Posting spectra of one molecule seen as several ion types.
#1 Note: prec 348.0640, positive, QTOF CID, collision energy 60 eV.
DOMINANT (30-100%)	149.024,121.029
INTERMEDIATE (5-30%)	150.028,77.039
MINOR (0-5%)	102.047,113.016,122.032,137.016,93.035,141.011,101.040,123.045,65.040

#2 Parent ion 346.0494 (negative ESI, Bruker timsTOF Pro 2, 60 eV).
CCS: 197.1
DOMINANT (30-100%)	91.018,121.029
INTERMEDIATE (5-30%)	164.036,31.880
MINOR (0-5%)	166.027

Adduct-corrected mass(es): 347.0567 from 348.0640 as [M+H]+; 347.0567 from 346.0494 as [M-H]-.
Question: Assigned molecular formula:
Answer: C17H14ClNO5
Question: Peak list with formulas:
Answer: from the [M-H]- precursor, 164.036 C8H6NO3-, 121.029 C7H5O2-, 91.018 C6H3O-
Question: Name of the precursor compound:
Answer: 3-[(1,3-dioxaindan-5-yl)formamido]-3-(3-chlorophenyl)propanoic acid
Question: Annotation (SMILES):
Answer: c1ccc(C(CC(=O)O)NC(=O)c2ccc3c(c2)OCO3)cc1Cl
